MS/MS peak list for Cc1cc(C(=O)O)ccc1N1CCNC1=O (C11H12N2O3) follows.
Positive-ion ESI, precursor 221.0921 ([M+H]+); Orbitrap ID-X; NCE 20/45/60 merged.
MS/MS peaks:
over 30%:
177.102 [C10H13N2O+] 221.092 [C11H13N2O3+]
5 to 30%:
91.054 [C7H7+] 106.065 [C7H8N+] 118.065 [C8H8N+] 119.073 [C8H9N+] 132.081 [C9H10N+] 134.096 [C9H12N+]
